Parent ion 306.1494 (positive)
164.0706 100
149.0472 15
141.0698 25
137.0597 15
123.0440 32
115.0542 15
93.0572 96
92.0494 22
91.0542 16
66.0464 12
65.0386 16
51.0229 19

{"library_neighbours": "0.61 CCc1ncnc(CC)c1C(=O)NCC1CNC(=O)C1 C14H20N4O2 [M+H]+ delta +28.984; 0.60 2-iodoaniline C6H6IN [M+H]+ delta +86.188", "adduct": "[M+H]+", "candidate_formulas": "C20H19NO2 (+1.8 ppm), C17H20FNO3 (-2.0 ppm), C8H22F2N5O3P (-2.3 ppm), C12H23F4NOS (-5.0 ppm); 16 CHNOPSFCl formulas within 5 ppm", "formula": "C20H19NO2", "diagnostic_ions": "91.0542 = benzyl/tropylium", "smiles": "Oc1cc2c(cc1O)C(Cc1cccc3ccccc13)NCC2", "instrument": "Orbitrap ID-X, MSn scans merged into one pseudo-MS2", "collision_energy": "merged NCE 20/30/40/60"}
